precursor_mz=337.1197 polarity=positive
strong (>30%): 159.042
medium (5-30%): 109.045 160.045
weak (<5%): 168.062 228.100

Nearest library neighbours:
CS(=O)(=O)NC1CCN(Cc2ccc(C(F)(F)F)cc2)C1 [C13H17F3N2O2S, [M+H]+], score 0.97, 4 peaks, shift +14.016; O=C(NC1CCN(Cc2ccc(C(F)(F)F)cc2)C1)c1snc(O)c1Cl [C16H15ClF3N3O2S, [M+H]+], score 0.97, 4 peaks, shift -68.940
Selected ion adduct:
[M+H]+
Molecular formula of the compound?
C14H19F3N2O2S
Exam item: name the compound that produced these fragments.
N-ethyl-1-{[2-(trifluoromethyl)phenyl]methyl}pyrrolidine-3-sulfonamide
Suggested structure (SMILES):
FC(F)(F)c1ccccc1CN1CCC(S(=O)(=O)NCC)C1
Instrument:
Bruker timsTOF Pro 2
Energy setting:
40 eV
CCS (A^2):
168.1
